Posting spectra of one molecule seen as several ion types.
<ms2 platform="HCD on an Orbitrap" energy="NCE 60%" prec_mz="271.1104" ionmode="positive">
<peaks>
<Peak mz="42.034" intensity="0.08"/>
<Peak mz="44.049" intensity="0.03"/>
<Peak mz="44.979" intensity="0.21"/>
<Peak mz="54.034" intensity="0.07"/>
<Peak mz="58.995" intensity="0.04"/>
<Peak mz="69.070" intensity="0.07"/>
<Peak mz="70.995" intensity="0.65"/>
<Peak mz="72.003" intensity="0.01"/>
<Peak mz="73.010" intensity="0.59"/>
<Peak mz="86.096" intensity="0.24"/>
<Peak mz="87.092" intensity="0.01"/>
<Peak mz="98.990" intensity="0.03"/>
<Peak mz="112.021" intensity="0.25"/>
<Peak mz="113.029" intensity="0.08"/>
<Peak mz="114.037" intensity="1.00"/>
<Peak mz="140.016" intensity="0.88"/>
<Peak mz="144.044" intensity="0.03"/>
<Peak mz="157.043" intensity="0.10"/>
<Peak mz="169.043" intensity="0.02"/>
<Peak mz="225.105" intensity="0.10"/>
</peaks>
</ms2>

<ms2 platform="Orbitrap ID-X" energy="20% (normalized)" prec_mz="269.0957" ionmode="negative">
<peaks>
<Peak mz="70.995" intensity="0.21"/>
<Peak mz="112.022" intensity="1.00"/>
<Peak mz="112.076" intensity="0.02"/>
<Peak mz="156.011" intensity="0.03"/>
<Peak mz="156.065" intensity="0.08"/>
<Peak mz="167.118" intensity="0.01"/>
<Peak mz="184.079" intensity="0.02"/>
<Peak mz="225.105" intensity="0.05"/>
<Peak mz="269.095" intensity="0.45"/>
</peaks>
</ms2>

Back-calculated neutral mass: 270.1031 from 271.1104 as [M+H]+, 270.1030 from 269.0957 as [M-H]-.
- Which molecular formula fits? C12H18N2O3S
- Major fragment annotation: from the [M+H]+ precursor, 225.105 C11H17N2OS+, 140.016 C6H6NOS+, 114.037 C5H8NS+, 112.021 C5H6NS+, 86.096 C5H12N+
- What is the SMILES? CCC(C)C(NC(=O)c1sc(C)nc1C)C(=O)O
